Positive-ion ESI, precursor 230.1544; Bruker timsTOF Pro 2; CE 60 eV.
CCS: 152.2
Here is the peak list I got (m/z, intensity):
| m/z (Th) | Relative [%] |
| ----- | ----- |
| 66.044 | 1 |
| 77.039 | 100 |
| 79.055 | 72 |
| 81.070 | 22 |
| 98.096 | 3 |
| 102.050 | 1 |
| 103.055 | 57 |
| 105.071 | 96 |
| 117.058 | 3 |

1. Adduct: [M+H-CH3OH]+
2. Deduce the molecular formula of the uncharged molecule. C16H23NO2
3. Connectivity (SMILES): COC1CCCCC1NC(=O)C(C)c1ccccc1
4. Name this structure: N-(2-methoxycyclohexyl)-2-phenylpropanamide
